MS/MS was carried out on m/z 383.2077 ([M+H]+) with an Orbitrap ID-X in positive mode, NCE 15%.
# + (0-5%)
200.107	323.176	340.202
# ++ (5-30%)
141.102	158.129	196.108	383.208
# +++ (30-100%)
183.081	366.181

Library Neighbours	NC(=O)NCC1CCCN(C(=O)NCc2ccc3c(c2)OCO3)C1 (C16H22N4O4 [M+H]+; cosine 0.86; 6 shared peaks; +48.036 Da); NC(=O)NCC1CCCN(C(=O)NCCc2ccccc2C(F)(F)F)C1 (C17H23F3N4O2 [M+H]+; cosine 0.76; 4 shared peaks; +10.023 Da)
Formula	C21H26N4O3
Precursor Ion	C21H27N4O3+
Smiles	c1ccccc1Oc1ccccc1CNC(=O)N1CCCC(CNC(N)=O)C1
